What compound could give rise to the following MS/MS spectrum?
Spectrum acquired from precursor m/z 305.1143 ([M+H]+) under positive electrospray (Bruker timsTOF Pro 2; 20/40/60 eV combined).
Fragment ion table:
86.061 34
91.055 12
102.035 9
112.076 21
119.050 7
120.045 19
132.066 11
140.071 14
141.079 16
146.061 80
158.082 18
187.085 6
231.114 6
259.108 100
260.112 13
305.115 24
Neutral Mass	304.1059
Fragments	259.108 C14H15N2O3+, 146.061 C9H8NO+, 120.045 C7H6NO+, 112.076 C6H10NO+, 86.061 C4H8NO+
Formula	C15H16N2O5
Smiles	CC(Oc1ccccc1C#N)C(=O)N1CCOC(C(=O)O)C1
